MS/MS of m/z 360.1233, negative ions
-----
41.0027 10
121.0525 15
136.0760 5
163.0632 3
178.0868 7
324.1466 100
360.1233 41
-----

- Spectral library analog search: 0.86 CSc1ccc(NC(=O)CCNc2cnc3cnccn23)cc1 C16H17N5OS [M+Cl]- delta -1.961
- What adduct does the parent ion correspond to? [M+Cl]-
- Computed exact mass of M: 325.1539
- Suggest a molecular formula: C17H19N5O2
- Suggested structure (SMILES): COc1ccc(NC(=O)CCNc2cnc3cnccn23)c(C)c1
- Which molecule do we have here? 3-({IMIDAZO[1,2-A]PYRAZIN-3-YL}AMINO)-N-(4-METHOXY-2-METHYLPHENYL)PROPANAMIDE
- Which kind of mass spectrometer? Orbitrap ID-X
- CE: NCE 15/20/60 merged
